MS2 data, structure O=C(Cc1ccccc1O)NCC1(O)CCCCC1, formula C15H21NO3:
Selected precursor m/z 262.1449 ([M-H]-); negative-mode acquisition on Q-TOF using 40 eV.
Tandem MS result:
| m/z | rel. int. |
|---|---|
| 106.042 | 5 |
| 107.051 | 100 |
| 133.030 | 44 |
CCS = 159.0
